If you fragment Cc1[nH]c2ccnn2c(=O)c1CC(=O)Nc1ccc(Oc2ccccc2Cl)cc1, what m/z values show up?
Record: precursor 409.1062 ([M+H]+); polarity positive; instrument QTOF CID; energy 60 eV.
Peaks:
| m/z | rel. int. | ion |
|---|---|---|
| 77.039 | 15 | C6H5+ |
| 79.055 | 14 | C6H7+ |
| 106.066 | 16 | C7H8N+ |
| 108.056 | 6 | C5H6N3+ |
| 133.053 | 5 |  |
| 134.061 | 38 | C8H8NO+ |
| 162.067 | 100 | C8H8N3O+ |
CCS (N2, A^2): 196.9
